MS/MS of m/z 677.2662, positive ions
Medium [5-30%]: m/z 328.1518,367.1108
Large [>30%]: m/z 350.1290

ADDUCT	[2M+Na]+
FORMULA	C18H18FN3O2
PRECURSOR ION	C36H36F2N6NaO4+
INSTRUMENT	Bruker timsTOF Pro 2
COLLISION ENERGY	20 eV
CCS	245.8
